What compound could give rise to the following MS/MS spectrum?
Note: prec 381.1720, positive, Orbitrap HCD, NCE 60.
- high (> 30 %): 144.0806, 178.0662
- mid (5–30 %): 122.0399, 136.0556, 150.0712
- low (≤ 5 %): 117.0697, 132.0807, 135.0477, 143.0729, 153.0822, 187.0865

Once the [M+H]+ adduct is accounted for, M = 381.1720 - 1.0073 = 380.1647 Da.
Elemental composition C21H21FN4O2 (-0.3 ppm, RDBE 13), picked from 46 formulas within 5 ppm.
Assigned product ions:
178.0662 C10H9FNO+, loss of C11H13N3O
150.0712 C9H9FN+, loss of C12H13N3O2
144.0806 C10H10N+, loss of C11H12FN3O2
136.0556 C8H7FN+, loss of C13H15N3O2
122.0399 C7H5FN+, loss of C14H17N3O2
These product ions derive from O=C(NCCc1c[nH]c2ccccc12)NC1CC(=O)N(c2ccc(F)cc2)C1, molecular formula C21H21FN4O2.
